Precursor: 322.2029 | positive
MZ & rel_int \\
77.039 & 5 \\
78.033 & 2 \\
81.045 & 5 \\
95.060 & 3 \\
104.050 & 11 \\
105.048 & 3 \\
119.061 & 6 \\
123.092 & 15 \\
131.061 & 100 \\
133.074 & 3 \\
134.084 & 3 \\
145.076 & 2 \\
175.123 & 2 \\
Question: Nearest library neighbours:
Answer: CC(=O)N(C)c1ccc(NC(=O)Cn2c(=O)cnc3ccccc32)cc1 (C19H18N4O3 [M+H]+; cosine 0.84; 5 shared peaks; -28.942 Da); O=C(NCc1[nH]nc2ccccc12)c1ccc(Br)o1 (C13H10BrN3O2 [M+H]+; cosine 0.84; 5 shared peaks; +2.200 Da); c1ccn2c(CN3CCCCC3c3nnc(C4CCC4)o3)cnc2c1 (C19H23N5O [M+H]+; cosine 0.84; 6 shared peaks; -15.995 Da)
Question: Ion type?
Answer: [M+H]+
Question: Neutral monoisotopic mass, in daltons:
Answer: 321.1953
Question: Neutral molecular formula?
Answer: C19H23N5
Question: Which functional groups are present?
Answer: tertiary amine; pyridine; pyrrolidine; imidazole
Question: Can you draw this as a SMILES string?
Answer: c1cc(CN2CCCC2c2nc3c([nH]2)CCCC3)n2ccnc2c1
Question: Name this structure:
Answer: 2-[1-({imidazo[1,2-a]pyridin-5-yl}methyl)pyrrolidin-2-yl]-4,5,6,7-tetrahydro-1H-1,3-benzodiazole
Question: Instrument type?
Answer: Bruker timsTOF Pro 2
Question: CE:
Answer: 60 eV
Question: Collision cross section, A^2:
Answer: 170.3
